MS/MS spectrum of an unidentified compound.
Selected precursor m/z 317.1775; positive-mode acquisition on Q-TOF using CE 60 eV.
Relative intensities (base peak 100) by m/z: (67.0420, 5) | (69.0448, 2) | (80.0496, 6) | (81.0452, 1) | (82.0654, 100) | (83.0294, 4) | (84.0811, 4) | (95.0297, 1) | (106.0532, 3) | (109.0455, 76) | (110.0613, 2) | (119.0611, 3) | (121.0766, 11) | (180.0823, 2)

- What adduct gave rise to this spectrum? [M+H]+
- What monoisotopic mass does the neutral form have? 316.1699
- Proposed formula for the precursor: C17H22FN4O+
- Assign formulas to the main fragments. 109.0455 C7H6F+, 84.0811 C5H10N+, 82.0654 C5H8N+, 80.0496 C5H6N+, 67.0420 C4H5N+
- The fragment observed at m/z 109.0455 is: C7H6F+
- Fragment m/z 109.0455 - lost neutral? C10H16N4O
- Formula: C17H21FN4O
- Groups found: amide; tertiary amine; benzene ring; pyrrolidine; imidazole; aryl fluoride
- Structural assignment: CN(Cc1ccccc1F)C(=O)CN1CCCC1c1ncc[nH]1
- So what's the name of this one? N-[(2-fluorophenyl)methyl]-2-[2-(1H-imidazol-2-yl)pyrrolidin-1-yl]-N-methylacetamide
